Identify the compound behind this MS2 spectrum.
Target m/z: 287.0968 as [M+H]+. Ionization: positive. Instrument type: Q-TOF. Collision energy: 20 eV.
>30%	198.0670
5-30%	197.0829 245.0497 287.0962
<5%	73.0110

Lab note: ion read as [M+H]+, so M = 287.0968 - 1.0073 = 286.0895 Da.
formula_candidates=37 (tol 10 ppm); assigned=C14H14N4OS; error=+2.4 ppm; rdbe=10
Taking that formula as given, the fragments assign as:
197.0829 C11H9N4+, loss of C3H6OS
73.0110 C3H5S+, loss of C11H10N4O
Spectrum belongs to 2-({3-phenyl-[1,2,4]triazolo[4,3-b]pyridazin-6-yl}sulfanyl)propan-1-ol (C14H14N4OS); structure given as CC(CO)Sc1ccc2nnc(-c3ccccc3)n2n1.
